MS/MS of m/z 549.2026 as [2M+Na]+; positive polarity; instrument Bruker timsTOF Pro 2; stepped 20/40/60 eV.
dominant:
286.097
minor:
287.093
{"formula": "C13H14FN3O2", "fragments": "286.097 C13H14FN3NaO2+"}
